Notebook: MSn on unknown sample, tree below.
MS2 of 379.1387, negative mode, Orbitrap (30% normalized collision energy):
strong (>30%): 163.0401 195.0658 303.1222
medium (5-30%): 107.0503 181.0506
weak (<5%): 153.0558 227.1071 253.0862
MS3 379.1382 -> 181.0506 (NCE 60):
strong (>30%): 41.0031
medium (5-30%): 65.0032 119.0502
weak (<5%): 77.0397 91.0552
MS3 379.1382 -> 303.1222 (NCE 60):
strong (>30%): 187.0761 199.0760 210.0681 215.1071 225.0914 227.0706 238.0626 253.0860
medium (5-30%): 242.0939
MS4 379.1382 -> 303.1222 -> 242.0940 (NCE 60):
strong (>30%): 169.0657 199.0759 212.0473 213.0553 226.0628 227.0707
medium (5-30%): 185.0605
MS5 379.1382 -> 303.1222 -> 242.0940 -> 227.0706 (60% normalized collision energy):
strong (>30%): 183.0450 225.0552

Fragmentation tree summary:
C19H23O8- -(C10H14O4)-> C9H9O4-
C19H23O8- -(C2H4O3)-> C17H19O5- -(C2H5O2)-> C15H14O3- -(CH3)-> C14H11O3-
Adduct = [M-H]-
Formula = C19H24O8
Smiles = COC(=O)c1c(C)cc(OC2=C(C)C(=O)C(O)C(C)(OC)C2O)c(C)c1O
